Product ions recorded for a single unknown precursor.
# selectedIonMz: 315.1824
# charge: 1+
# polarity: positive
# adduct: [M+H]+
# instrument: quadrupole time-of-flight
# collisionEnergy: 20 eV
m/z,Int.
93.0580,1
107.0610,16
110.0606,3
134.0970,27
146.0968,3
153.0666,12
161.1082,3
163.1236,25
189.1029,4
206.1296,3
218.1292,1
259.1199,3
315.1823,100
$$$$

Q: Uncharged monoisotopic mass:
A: 314.1743
Q: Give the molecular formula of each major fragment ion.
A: 206.1296 C11H16N3O+, 189.1029 C11H13N2O+, 163.1236 C10H15N2+, 161.1082 C10H13N2+, 153.0666 C7H9N2O2+, 134.0970 C9H12N+, 110.0606 C6H8NO+, 107.0610 C6H7N2+
Q: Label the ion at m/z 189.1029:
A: C11H13N2O+
Q: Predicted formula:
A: C17H22N4O2
Q: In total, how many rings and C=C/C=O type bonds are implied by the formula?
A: 9
Q: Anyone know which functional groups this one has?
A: urea, pyridine
Q: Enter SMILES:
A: O=C(NCCc1cc(C)no1)N1CC(C)(C)C1c1ccncc1
